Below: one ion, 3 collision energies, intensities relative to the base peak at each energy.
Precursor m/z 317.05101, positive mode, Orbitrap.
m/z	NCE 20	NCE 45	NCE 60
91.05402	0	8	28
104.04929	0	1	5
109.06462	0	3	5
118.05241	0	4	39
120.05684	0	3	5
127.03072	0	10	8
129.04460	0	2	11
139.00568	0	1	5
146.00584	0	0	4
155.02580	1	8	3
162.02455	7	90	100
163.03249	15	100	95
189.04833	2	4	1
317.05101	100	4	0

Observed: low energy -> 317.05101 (C16H14ClN2OS+) base peak; high energy -> 162.02455 (C8H6N2S+) base peak.
Adduct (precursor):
[M+H]+
Which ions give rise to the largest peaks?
163.03249 C8H7N2S+; 162.02455 C8H6N2S+; 129.04460 C8H5N2+; 127.03072 C7H8Cl+; 91.05402 C7H7+
Identify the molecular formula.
C16H13ClN2OS
Proposed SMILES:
Clc1ccc(OCCSc2ncnc3ccccc23)cc1
Identify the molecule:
4-{[2-(4-chlorophenoxy)ethyl]sulfanyl}quinazoline
